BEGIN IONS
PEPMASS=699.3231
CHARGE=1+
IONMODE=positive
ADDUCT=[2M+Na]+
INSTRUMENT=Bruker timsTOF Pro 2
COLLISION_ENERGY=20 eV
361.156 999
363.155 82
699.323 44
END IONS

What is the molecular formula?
C17H26N2O3S
